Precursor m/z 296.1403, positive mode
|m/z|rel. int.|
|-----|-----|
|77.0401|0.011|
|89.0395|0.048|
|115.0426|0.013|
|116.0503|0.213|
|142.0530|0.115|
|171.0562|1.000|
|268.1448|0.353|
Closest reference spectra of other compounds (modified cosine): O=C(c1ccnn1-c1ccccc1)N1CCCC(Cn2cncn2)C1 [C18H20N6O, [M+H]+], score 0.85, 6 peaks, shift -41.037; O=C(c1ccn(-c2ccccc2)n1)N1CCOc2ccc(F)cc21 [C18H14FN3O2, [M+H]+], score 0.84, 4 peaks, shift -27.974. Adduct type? [M+H-NH3]+. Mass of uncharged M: 312.1586. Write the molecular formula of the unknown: C17H20N4O2. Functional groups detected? amide, benzene ring, pyrazole. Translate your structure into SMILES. NC(=O)C1(NC(=O)c2ccn(-c3ccccc3)n2)CCCCC1. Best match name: N-(1-carbamoylcyclohexyl)-1-phenyl-1H-pyrazole-3-carboxamide. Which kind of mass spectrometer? Bruker timsTOF Pro 2. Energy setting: stepped 20/40/60 eV. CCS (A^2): 175.9.
